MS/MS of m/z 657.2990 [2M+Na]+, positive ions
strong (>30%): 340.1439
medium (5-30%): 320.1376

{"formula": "C17H20FN3O2", "precursor_ion": "C34H40F2N6NaO4+", "instrument": "Bruker timsTOF Pro 2", "collision_energy": "40 eV", "ccs": "247.6"}
